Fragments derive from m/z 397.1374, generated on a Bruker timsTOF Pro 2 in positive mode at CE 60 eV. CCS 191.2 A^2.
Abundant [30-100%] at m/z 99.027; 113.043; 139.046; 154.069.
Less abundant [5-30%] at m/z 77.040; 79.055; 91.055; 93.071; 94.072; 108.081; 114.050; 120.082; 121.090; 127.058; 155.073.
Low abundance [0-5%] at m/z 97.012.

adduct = [M+H]+
formula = C17H24N4O3S2
groups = sulfonamide; thiazole; pyrimidine
smiles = CCS(=O)(=O)N1CCc2c(ncn(Cc3nc(C(C)(C)C)cs3)c2=O)C1
